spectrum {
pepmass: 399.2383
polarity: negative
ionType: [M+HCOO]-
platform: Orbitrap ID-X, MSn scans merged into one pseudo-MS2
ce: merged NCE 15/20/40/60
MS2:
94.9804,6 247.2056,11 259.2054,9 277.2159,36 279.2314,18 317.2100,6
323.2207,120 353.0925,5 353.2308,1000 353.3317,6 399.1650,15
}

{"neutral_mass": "354.2406", "formula": "C20H34O5", "precursor_ion": "C21H35O7-", "fragments": "353.2308 C20H33O5-, 323.2207 C19H31O4-, 277.2159 C18H29O2-", "class": "Lipids and lipid-like molecules > Prenol lipids > Diterpenoids", "smiles": "OC(=O)C1=CCCC2C1(CO)CCC(C)C2(C)CCC(CO)CCO"}
